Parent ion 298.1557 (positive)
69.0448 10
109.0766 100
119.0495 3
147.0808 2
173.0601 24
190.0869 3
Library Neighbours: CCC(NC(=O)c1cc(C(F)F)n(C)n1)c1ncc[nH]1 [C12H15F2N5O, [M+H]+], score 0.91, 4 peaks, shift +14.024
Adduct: [M+H]+
Neutral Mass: 297.1477
Candidate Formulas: C11H25Cl2N5 (-0.9 ppm), C8H21FN7O2P (+2.0 ppm), C17H19N3O2 (+2.3 ppm), C13H25ClFNO3 (-7.7 ppm), C12H17F2N7 (-9.8 ppm); 22 CHNOPSFCl formulas within 10 ppm
Formula: C17H19N3O2
Precursor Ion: C17H20N3O2+
Fragments: 173.0601 C11H9O2+, 109.0766 C6H9N2+, 69.0448 C3H5N2+
Smiles: CCc1ccc2occ(C(=O)NC(C)(C)c3ncc[nH]3)c2c1
Instrument: Bruker timsTOF Pro 2
Collision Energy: 40 eV
Ccs: 175.6
